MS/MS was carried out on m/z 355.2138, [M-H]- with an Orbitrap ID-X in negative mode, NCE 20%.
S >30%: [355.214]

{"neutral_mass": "356.2212", "candidate_formulas": "C20H28N4O2 (-0.4 ppm), C10H26F2N10O2 (+0.7 ppm), C11H30FN8O2P (-0.7 ppm), C17H32ClF3N2 (+1.3 ppm), C17H34F2O3S (+3.9 ppm); 17 CHNOPSFCl formulas within 5 ppm", "formula": "C20H28N4O2"}
